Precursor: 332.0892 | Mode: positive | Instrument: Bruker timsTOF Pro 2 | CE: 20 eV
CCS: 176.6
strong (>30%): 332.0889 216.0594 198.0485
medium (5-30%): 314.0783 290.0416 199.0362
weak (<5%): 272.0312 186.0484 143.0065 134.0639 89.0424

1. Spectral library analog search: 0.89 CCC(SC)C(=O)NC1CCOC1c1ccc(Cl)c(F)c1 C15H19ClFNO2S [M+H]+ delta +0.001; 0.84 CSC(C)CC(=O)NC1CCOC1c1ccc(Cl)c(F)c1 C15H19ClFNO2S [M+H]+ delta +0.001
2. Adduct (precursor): [M+H]+
3. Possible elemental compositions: C11H12F3N7S (-2.3 ppm), C15H19ClFNO2S (+3.1 ppm), C12H18Cl2F3N3 (-3.2 ppm); 70 CHNOPSFCl formulas within 10 ppm
4. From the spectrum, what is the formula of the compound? C15H19ClFNO2S
5. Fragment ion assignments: 314.0783 C15H18ClFNOS+, 290.0416 C12H14ClFNO2S+, 216.0594 C10H12ClFNO+, 198.0485 C10H10ClFN+, 186.0484 C9H10ClFN+, 89.0424 C4H9S+
6. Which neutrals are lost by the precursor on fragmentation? H2O (water) to 314.0783; C3H6 (propene) to 290.0416
7. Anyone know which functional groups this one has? amide, thioether, benzene ring, aryl fluoride, aryl chloride
8. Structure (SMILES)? CC(C)SCC(=O)NC1CCOC1c1ccc(Cl)c(F)c1
